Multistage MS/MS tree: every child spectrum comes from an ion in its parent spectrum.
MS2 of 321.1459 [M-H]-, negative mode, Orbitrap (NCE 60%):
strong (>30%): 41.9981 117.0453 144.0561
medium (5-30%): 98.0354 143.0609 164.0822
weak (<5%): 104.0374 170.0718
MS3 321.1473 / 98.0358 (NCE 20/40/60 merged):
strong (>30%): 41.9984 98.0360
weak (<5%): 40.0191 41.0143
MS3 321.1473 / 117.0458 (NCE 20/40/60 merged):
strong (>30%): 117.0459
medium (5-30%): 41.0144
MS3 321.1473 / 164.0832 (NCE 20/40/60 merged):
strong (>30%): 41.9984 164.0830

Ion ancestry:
C17H17N6O-, minus C14H13N3 gives C3H4N3O-
C17H17N6O-, minus C9H7N3 gives C8H10N3O-
{"formula": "C17H18N6O", "smiles": "O=c1[nH]nc(C2C(C3CC3)CCN2c2ncnc3ccccc23)[nH]1"}
